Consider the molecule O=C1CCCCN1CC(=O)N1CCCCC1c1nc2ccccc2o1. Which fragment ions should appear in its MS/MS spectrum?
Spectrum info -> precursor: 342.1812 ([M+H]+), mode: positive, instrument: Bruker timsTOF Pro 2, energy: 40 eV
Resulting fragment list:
- major: 112.076 [C6H10NO+]	84.081 [C5H10N+]
- moderate: 140.071 [C7H10NO2+]
Ion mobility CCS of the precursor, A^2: 176.9
